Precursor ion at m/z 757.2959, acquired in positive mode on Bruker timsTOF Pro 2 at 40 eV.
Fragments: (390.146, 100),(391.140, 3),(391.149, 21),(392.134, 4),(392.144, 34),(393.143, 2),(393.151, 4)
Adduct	[2M+Na]+
Formula	C19H26ClNO4
